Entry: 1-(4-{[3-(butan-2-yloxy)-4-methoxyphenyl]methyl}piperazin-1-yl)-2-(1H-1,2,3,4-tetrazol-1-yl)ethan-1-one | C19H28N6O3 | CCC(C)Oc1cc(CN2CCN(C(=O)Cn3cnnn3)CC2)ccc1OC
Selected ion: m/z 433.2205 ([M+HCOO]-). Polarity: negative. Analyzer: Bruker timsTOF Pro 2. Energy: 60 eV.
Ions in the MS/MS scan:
106.0291:5 121.0303:100 125.0358:3 162.0557:12 204.0932:4 206.1067:99 218.1173:8 221.1279:28
